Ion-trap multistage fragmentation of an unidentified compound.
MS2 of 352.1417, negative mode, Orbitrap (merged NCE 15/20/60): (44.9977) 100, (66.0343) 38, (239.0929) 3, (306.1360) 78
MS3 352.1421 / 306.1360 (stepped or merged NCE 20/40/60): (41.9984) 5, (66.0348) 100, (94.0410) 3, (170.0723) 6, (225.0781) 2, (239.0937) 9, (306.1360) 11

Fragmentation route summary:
C18H18N5O3-, minus CH2O2 gives C17H16N5O-
{"adduct": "[M+HCOO]-", "formula": "C17H17N5O", "smiles": "O=C(NCCn1cccc1)c1cccc(Nc2ncccn2)c1"}
